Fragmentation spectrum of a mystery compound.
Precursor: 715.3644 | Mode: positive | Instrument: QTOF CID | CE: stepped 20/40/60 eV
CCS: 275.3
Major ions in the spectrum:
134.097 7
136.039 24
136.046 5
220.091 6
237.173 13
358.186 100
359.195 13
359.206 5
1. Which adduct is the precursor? [2M+H]+
2. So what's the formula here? C18H23N5O3
3. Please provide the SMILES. COCc1n[nH]c(C2CN(C(=O)c3cccnc3OC)CC2C2CC2)n1
